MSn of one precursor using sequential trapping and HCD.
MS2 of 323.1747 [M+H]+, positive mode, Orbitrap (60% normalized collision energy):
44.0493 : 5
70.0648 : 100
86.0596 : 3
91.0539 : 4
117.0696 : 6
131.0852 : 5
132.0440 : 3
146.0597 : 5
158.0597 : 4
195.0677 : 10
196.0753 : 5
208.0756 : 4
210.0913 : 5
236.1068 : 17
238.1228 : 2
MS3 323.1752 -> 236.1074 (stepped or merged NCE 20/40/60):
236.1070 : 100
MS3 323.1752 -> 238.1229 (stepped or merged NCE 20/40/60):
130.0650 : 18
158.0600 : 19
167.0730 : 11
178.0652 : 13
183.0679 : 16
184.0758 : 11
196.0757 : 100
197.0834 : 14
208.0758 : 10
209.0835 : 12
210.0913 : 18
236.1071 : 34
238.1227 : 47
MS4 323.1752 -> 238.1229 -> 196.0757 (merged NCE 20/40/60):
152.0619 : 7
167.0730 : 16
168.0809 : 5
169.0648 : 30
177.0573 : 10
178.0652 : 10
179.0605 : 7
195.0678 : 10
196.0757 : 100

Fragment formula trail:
C20H23N2O2+ -(C4H9NO)-> C16H14NO+
C20H23N2O2+ -(C4H7NO)-> C16H16NO+ -(C3H6)-> C13H10NO+
Empirical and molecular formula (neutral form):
C20H22N2O2
Compound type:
Alkaloids and derivatives / Gelsemium alkaloids
Canonical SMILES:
C=CC12CN(C)C3C4COC(CC41)C1(C(=O)Nc4ccccc41)C32
Which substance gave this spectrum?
Gelsemine
State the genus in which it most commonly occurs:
Gelsemium
